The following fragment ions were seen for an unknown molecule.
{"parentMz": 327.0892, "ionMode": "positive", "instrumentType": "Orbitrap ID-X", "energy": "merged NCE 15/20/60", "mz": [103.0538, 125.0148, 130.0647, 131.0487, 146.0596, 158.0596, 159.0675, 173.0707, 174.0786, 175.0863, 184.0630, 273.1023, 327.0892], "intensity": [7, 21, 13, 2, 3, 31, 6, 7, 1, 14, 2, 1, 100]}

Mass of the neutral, [M+H]+ basis: 327.0892 - 1.0073 = 326.0819 Da
Accurate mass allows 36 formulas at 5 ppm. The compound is C18H15ClN2O2 (-0.9 ppm, 12 rings plus double bonds).
Product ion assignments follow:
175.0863 C10H11N2O+, loss of C8H5ClO
173.0707 C10H9N2O+, loss of C8H7ClO
158.0596 C10H8NO+, loss of C8H8ClNO
130.0647 C9H8N+, loss of C9H8ClNO2
125.0148 C7H6Cl+, loss of C11H10N2O2; chlorobenzyl
103.0538 C8H7+, loss of C10H9ClN2O2
Portions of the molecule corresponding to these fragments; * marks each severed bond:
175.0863 *NCc1cncc(-c2ccco2)c1
173.0707 *NCc1cncc(-c2ccco2)c1
158.0596 *Cc1cncc(-c2ccco2)c1
125.0148 *Cc1ccccc1Cl
Our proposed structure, c1cccc(CC(=O)NCc2cncc(-c3ccco3)c2)c1Cl, matches the formula C18H15ClN2O2.
